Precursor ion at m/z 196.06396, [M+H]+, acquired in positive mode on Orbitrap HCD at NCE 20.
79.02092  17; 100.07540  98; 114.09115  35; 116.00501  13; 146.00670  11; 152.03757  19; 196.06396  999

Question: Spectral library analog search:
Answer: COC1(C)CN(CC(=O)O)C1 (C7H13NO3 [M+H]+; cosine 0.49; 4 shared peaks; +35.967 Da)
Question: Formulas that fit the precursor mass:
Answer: C6H13NO4S (+0.8 ppm), C9H10ClN3 (+1.8 ppm), C5H11FN3O2P (-3.1 ppm), C6H11ClFN3O (-4.0 ppm)
Question: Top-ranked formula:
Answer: C6H13NO4S
Question: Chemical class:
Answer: Organoheterocyclic compounds > Oxazinanes > Morpholines
Question: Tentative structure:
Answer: O=S(=O)(O)CCN1CCOCC1
Question: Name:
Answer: MES
